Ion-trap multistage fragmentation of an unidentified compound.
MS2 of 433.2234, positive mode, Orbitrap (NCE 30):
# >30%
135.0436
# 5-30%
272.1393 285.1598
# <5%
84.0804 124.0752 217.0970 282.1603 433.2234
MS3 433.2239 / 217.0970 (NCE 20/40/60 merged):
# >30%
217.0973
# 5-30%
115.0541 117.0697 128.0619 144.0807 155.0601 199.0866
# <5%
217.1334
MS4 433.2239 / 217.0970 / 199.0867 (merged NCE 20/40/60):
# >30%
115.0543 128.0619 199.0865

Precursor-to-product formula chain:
C25H29N4O3+, minus C13H16N2O gives C12H13N2O2+, minus H2O gives C12H11N2O+
Q: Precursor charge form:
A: [M+H]+
Q: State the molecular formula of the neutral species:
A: C25H28N4O3
Q: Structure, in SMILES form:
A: COc1ccccc1C(=O)NC1CCN(C(=O)c2cc(-c3ccc(C)cc3C)n[nH]2)CC1
